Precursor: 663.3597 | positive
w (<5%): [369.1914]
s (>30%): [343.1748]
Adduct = [2M+Na]+
Formula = C16H24N4O3
Rdbe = 7
Instrument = Bruker timsTOF Pro 2
Collision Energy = 20/40/60 eV combined
Ccs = 258.2
